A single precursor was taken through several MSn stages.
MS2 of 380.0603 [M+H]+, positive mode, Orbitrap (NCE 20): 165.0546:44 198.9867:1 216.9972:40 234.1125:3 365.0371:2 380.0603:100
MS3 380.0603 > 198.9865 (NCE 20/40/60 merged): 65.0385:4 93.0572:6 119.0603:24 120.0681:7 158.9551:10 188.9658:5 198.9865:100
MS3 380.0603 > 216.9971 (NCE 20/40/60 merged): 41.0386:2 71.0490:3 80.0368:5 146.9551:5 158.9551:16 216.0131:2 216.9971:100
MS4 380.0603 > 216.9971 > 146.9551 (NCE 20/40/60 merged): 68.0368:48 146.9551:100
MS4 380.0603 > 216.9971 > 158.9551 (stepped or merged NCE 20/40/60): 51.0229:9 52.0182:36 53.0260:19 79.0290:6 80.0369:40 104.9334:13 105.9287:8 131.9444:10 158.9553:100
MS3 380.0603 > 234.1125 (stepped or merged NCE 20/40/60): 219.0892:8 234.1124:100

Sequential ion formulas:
C16H19BrN3O3+ -(C9H11NO3)-> C7H8BrN2+
C16H19BrN3O3+ -(C3H3BrN2)-> C13H16NO3+
1. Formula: C16H18BrN3O3
2. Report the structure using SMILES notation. COc1cccc(C(=O)N2CC(Cn3cc(Br)cn3)C2)c1OC
